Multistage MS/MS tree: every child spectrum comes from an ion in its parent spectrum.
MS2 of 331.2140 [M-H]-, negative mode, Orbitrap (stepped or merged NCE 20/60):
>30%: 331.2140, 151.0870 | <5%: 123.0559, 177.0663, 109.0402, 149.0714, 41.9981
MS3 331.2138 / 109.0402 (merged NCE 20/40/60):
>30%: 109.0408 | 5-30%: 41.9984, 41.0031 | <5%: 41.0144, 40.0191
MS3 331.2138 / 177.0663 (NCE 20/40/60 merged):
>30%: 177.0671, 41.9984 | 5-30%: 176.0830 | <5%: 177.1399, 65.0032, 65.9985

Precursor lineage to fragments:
C18H27N4O2-, minus C13H22N2O gives C5H5N2O-
C18H27N4O2-, minus C9H18N2 gives C9H9N2O2-
{"formula": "C18H28N4O2", "smiles": "C1(N)CC2CCCC(C1)C2NC(=O)c1c(C)nc(C(C)C)[nH]c1=O"}
